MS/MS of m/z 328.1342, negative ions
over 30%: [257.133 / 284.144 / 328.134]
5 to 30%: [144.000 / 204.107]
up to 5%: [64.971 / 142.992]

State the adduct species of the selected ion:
[M-H]-
Candidate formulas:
C14H21ClFN5O (-1.2 ppm), C14H23N3O4S (+1.7 ppm), C15H19N7S (-2.4 ppm), C19H20FNO3 (-3.8 ppm), C10H25ClN5O3P (+9.5 ppm); 48 CHNOPSFCl formulas within 10 ppm
Neutral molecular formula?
C14H23N3O4S
Precursor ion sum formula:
C14H22N3O4S-
Fragment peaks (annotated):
284.144 C13H22N3O2S-, 204.107 C9H18NO2S-, 144.000 C4H4N2O2S-, 142.992 C4H3N2O2S-
Annotation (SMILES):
CC1(C)CCC(C)(C)N(S(=O)(=O)c2cnn(CC(=O)O)c2)C1
Instrument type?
Bruker timsTOF Pro 2
Collision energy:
20 eV
Collision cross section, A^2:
176.2
